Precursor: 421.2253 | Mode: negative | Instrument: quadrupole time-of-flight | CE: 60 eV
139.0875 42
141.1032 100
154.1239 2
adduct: [M+HCOO]-
formula: C20H29FN4O2
rdbe: 8
smiles: N(C(C)=O)C1CCCN(C(=O)NC2CCN(Cc3ccc(F)cc3)CC2)C1
